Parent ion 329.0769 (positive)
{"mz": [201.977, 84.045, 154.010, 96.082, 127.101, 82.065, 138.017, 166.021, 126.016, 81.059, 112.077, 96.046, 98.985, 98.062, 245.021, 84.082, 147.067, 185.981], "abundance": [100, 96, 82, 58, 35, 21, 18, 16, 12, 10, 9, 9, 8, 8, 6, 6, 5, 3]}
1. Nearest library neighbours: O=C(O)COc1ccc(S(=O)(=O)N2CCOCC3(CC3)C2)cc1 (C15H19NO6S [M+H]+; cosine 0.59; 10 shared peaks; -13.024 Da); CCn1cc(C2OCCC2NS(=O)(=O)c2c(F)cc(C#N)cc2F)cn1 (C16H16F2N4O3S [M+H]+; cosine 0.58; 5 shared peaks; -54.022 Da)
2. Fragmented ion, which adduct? [M+H]+
3. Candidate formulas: C14H14F2N2O3S (+0.9 ppm), C14H17ClF4S (+6.3 ppm), C16H13ClN4O2 (-9.4 ppm); 92 CHNOPSFCl formulas within 10 ppm
4. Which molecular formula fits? C14H14F2N2O3S
5. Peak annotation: 201.977 C7H2F2NO2S+, 127.101 C7H13NO+, 96.082 C6H10N+, 84.045 C4H6NO+, 82.065 C5H8N+
6. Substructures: nitrile; sulfonamide; benzene ring; morpholine; aryl fluoride
7. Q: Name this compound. 4-[(2-cyclopropylmorpholin-4-yl)sulfonyl]-3,5-difluorobenzonitrile
8. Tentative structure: c1(S(=O)(=O)N2CCOC(C3CC3)C2)c(F)cc(C#N)cc1F
9. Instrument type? Bruker timsTOF Pro 2
10. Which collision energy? 40 eV
11. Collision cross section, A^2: 164.2
